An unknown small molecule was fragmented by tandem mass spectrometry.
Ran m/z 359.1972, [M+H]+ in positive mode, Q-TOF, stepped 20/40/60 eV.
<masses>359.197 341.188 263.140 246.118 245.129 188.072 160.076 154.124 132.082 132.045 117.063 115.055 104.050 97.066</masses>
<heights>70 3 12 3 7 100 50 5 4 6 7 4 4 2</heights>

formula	C20H26N2O4
smiles	CC1CN(C(=O)c2cccc(N3CCCC3=O)c2)CC2(CCOCC2)O1
